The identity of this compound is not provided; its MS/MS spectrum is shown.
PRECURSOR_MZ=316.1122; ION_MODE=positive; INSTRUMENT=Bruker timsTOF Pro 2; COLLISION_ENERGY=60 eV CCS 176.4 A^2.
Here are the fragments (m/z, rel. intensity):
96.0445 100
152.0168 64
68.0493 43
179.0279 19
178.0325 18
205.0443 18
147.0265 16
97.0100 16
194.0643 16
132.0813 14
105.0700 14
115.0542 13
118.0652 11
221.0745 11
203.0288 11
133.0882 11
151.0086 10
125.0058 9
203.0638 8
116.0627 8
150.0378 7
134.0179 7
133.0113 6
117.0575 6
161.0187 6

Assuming [M+H]+, subtracting the adduct gives 316.1122 - 1.0073 = 315.1049 Da for the neutral.
Mass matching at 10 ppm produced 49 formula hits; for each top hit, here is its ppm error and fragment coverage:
C13H18FN3O3S -1.2 ppm, 100%
C16H17N3O2S +2.5 ppm, 100%
C14H22NO3PS -2.8 ppm, 100%
C11H18ClN7S +5.2 ppm, 100%
Tie-break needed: C16H17N3O2S = C11H18ClN7S on fragment coverage. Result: C16H17N3O2S (+2.5 ppm, RDBE 10).
MS2 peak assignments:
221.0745 C11H13N2OS+, loss of C5H5NO
205.0443 C10H9N2OS+, loss of C6H9NO
203.0638 C11H11N2S+, loss of C5H7NO2
203.0288 C10H7N2OS+, loss of C6H11NO
179.0279 C8H7N2OS+, loss of C8H11NO
96.0445 C5H6NO+, loss of C11H12N2OS
68.0493 C4H6N+, loss of C12H12N2O2S
Candidate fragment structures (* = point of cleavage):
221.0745 *n1cnc2sc3c(c2c1=O)CCC(C)C3
205.0443 *C1CCc2c(sc3ncn(*)c(=O)c23)C1
203.0288 *C1CCc2c(sc3ncn(*)c(=O)c23)C1
96.0445 *Cc1cc(C)no1
Identified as Cc1cc(Cn2cnc3sc4c(c3c2=O)CCC(C)C4)on1 (molecular formula C16H17N3O2S).
